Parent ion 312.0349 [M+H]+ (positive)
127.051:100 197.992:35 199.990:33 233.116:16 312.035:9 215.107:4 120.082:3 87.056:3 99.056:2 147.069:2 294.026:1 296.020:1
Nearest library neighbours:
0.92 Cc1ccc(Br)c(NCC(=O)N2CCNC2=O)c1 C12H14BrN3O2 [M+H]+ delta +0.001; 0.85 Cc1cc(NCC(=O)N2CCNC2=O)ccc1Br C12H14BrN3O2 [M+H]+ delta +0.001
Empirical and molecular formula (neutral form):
C12H14BrN3O2
Composition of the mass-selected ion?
C12H15BrN3O2+
Annotate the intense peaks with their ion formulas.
233.116 C12H15N3O2+, 215.107 C12H13N3O+, 197.992 C8H9BrN+, 127.051 C5H7N2O2+, 120.082 C8H10N+
Which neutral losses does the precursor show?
Br (a bromine radical) to 233.116
Connectivity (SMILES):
Cc1ccc(NCC(=O)N2CCNC2=O)c(Br)c1
Substance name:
1-{2-[(2-bromo-4-methylphenyl)amino]acetyl}imidazolidin-2-one
Instrument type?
Bruker timsTOF Pro 2
CE:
20 eV
Collision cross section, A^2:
160.6
